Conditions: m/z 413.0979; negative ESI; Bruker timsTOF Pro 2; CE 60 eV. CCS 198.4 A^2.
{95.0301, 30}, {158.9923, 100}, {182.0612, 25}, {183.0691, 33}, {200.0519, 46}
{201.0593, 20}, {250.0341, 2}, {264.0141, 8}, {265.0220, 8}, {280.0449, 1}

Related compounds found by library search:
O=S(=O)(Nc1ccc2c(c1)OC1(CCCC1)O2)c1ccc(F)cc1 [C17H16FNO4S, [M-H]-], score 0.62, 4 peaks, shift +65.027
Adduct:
[M-H]-
Possible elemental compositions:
C21H19FN2O4S (+0.5 ppm), C18H21Cl2FN4O2 (+6.3 ppm), C14H20ClN8O3P (-7.9 ppm); 237 CHNOPSFCl formulas within 10 ppm
Suggest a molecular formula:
C21H19FN2O4S
Product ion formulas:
264.0141 C12H7FNO3S-, 158.9923 C6H4FO2S-, 95.0301 C6H4F-
Anyone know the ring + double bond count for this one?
13
Key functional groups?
amide, methoxy, aniline nitrogen, sulfonamide, benzene ring, aryl fluoride
Canonical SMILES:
COc1ccccc1N(CC(=O)Nc1ccccc1)S(=O)(=O)c1ccc(F)cc1
